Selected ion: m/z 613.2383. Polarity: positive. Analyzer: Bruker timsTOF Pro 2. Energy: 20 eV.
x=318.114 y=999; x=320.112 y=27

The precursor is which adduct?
[2M+Na]+
Give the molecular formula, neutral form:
C15H21NO3S
Assigned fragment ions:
318.114 C15H21NNaO3S+
